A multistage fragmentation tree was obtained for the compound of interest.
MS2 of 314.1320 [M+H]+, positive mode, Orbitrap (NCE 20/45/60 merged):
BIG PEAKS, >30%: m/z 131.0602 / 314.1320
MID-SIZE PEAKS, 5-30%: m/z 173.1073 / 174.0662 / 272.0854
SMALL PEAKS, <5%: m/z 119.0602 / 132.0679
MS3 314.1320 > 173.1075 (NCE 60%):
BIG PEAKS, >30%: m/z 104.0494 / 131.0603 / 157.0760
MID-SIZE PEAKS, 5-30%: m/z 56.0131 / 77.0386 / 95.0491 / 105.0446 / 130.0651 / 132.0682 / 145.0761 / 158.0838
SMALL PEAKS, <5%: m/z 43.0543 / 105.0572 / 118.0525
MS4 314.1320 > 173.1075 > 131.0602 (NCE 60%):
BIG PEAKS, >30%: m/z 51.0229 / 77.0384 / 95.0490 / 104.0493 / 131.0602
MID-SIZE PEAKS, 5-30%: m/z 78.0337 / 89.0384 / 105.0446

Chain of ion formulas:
C17H20N3OS+ -(C6H7NOS)-> C11H13N2+ -(C3H6)-> C8H7N2+
Q: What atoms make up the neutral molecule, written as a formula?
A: C17H19N3OS
Q: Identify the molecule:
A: N-{[1-(PROPAN-2-YL)-1H-1,3-BENZODIAZOL-5-YL]METHYL}-2-(THIOPHEN-3-YL)ACETAMIDE
Q: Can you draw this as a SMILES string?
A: CC(C)n1cnc2cc(CNC(=O)Cc3ccsc3)ccc21
